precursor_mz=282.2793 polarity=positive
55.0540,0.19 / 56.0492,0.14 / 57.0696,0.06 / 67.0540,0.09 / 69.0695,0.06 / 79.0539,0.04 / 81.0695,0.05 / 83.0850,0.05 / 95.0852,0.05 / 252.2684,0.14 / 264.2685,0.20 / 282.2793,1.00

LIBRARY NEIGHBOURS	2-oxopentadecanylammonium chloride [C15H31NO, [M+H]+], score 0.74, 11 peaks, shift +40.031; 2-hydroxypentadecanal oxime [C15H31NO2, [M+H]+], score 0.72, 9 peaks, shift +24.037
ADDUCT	[M+H-H2O]+
CANDIDATE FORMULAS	C18H37NO2 (+0.5 ppm)
FORMULA	C18H37NO2
PRECURSOR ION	C18H36NO+
FRAGMENTS	264.2685 C18H34N+; 252.2684 C17H34N+; 55.0540 C4H7+
DIAGNOSTIC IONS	264.2685 = d18:1 sphingoid base; 57.0696 = butyl cation
CLASS	Amines
NP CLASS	Fatty acids; Sphingolipids; Sphingoid bases
NAME	sphingosine
SMILES	CCCCCCCCCCCCCC=CC(O)C(N)CO
INSTRUMENT	Orbitrap ID-X, MSn scans merged into one pseudo-MS2
COLLISION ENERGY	NCE 20/30/40/60 merged
